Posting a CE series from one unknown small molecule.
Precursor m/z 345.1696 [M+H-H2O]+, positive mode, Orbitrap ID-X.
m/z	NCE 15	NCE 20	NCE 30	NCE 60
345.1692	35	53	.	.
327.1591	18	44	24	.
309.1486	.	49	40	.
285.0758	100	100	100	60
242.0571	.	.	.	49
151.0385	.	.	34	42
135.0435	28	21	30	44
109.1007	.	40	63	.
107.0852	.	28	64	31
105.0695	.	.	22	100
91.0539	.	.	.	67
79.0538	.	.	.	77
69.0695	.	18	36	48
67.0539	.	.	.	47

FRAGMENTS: 327.1591 C20H23O4+; 309.1486 C20H21O3+; 242.0571 C14H10O4+; 151.0385 C8H7O3+; 135.0435 C8H7O2+; 109.1007 C8H13+; 107.0852 C8H11+; 105.0695 C8H9+
FORMULA: C20H26O6
CLASS: Prenol lipids
SMILES: C1(C)(C)CCC2OC(=O)C34C(=O)C(=C)C(CCC3C23COC(O)C13)C4O
NAME: Enmein, 13-deoxy-19-hydroxy-, (19R)-
